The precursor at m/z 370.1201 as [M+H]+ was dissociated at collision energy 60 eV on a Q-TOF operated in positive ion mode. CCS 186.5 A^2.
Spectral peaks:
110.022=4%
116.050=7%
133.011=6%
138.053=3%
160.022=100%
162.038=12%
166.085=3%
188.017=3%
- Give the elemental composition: C17H18F3N3OS
- Putative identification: 2-phenyl-N-[1-(2,2,2-trifluoroethyl)piperidin-4-yl]-1,3-thiazole-5-carboxamide
- Which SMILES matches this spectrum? O=C(NC1CCN(CC(F)(F)F)CC1)c1cnc(-c2ccccc2)s1
